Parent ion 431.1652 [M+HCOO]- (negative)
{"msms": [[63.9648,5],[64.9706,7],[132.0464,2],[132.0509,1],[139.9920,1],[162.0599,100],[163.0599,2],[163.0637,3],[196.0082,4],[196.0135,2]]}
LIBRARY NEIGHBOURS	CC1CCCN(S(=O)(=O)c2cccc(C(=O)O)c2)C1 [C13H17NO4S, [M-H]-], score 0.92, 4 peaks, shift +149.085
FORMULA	C21H26N2O3S
SMILES	O=C(NCCc1ccccc1)c1cccc(S(=O)(=O)N2CCCCCC2)c1
INSTRUMENT	Bruker timsTOF Pro 2
COLLISION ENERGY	60 eV
CCS	202.8
